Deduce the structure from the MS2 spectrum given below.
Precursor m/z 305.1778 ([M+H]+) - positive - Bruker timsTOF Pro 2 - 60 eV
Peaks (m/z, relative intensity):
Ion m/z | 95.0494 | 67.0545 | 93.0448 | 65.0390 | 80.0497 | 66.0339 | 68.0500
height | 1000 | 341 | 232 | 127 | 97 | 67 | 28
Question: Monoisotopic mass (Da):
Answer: 304.1699
Question: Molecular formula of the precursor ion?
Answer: C16H22FN4O+
Question: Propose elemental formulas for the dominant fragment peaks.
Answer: 95.0494 C6H7O+; 93.0448 C5H5N2+; 80.0497 C5H6N+; 67.0545 C5H7+; 66.0339 C4H4N+; 65.0390 C5H5+
Question: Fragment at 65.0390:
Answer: C5H5+
Question: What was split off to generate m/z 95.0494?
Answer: C10H15FN4
Question: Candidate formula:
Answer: C16H21FN4O
Question: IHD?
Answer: 8
Question: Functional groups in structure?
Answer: amide; tertiary amine; pyrrolidine; pyrimidine
Question: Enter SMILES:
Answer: O=C(NCC1CC(F)CN1Cc1cncnc1)C1=CCCC1
